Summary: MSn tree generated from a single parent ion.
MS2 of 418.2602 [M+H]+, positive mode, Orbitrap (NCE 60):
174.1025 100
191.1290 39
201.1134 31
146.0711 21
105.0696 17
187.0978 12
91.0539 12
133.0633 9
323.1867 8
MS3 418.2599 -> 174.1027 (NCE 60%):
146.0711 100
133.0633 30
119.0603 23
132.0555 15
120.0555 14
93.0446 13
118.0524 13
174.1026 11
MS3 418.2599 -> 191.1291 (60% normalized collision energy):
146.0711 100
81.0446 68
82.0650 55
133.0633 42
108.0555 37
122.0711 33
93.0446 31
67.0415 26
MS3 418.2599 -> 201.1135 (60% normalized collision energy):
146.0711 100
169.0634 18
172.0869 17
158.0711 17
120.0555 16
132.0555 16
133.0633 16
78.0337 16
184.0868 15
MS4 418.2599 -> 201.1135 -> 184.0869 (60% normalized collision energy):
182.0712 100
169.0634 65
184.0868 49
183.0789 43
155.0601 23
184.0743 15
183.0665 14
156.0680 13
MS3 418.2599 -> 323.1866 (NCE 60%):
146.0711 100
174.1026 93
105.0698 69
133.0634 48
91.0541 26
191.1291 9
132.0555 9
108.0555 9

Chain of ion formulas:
C25H32N5O+ -(C15H20N2O)-> C10H12N3+
C25H32N5O+ -(C15H17NO)-> C10H15N4+
C25H32N5O+ -(C14H19NO)-> C11H13N4+ -(H3N)-> C11H10N3+
C25H32N5O+ -(C6H9N)-> C19H23N4O+
Which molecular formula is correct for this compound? C25H31N5O. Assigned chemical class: Organoheterocyclic compounds > Piperidines. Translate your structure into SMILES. O=C(CCc1ccccc1)N1CCCC2(C1)Nc1cccnc1N=C2NC1CCCC1.
